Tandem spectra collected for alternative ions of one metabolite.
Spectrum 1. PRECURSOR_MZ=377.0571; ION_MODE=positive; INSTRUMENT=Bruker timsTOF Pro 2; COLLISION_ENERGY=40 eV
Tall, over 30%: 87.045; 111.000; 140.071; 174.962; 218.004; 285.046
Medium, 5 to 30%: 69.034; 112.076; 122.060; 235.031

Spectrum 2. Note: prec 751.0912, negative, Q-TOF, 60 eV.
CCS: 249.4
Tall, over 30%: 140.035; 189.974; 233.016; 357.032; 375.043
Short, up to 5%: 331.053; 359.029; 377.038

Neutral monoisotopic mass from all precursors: 376.0498 from 377.0571 as [M+H]+; 376.0492 from 751.0912 as [2M-H]-.
Empirical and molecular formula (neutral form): C14H17ClN2O6S
Assigned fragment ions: from the [M+H]+ precursor, 285.046 C12H14ClN2O2S+; 218.004 C8H9ClNO2S+; 174.962 C6H4ClO2S+; 140.071 C7H10NO2+; 111.000 C6H4Cl+
Translate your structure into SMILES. O=C(O)C1CCC(C(=O)NCCNS(=O)(=O)c2cccc(Cl)c2)O1
